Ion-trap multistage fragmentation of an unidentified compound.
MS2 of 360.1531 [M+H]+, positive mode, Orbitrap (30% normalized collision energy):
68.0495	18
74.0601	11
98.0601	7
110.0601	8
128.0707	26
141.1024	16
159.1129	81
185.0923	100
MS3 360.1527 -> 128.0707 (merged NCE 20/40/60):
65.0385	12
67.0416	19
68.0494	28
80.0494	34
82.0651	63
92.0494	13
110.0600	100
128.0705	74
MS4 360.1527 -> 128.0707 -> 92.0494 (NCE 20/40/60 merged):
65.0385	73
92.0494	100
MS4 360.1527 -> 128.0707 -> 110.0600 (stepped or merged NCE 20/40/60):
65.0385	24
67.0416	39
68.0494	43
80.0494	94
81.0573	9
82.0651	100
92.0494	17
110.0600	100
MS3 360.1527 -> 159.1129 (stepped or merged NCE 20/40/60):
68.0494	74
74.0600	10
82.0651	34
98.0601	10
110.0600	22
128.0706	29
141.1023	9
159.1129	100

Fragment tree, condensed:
C16H21F3N3O3+ -(C10H11F3N2O)-> C6H10NO2+ -(H4O2)-> C6H6N+
C16H21F3N3O3+ -(C10H11F3N2O)-> C6H10NO2+ -(H2O)-> C6H8NO+
C16H21F3N3O3+ -(C9H6F3NO)-> C7H15N2O2+
FORMULA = C16H20F3N3O3
SMILES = CNC(=O)CC1CN(C(=O)NCc2cccc(C(F)(F)F)c2)CC1O
